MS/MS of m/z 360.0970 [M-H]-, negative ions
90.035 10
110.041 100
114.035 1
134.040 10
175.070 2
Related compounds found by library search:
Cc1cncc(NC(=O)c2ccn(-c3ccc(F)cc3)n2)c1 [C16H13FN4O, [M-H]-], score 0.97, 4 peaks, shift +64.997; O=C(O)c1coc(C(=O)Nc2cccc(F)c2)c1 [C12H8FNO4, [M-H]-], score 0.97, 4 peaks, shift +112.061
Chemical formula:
C18H14F3N3O2
Main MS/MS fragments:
110.041 C6H5FN-; 90.035 C6H4N-
SMILES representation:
Cc1cc(C(=O)Nc2ccc(OC(F)F)cc2)nn1-c1cccc(F)c1
Instrument:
Bruker timsTOF Pro 2
Collision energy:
60 eV
Collision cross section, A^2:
191.0
